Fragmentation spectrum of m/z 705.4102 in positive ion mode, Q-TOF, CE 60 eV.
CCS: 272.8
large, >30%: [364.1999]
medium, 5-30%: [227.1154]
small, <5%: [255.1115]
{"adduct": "[2M+Na]+", "neutral_mass": "341.2103", "formula": "C20H27N3O2", "smiles": "N(C(=O)C12CCCN1CCC2)c1cccc(C(=O)N2CCCCC2)c1"}
